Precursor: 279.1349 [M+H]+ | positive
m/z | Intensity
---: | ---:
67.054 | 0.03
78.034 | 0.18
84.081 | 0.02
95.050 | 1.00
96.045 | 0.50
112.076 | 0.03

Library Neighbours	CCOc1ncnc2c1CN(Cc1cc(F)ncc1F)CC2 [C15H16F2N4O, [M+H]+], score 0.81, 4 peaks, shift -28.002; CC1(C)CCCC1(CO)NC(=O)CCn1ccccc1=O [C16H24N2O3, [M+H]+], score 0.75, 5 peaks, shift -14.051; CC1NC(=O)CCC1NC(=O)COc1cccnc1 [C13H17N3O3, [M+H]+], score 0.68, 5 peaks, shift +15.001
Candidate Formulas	C14H18N2O4 (+3.5 ppm), C12H20F2N2OS (+4.3 ppm), C11H22N2O4S (-8.6 ppm), C9H16F2N6O2 (-9.6 ppm); 20 CHNOPSFCl formulas within 10 ppm
Formula	C14H18N2O4
Smiles	c1cccc(=O)n1CCC(=O)NC1CCCC1C(=O)O
Instrument	Bruker timsTOF Pro 2
Collision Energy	60 eV
Ccs	164.5
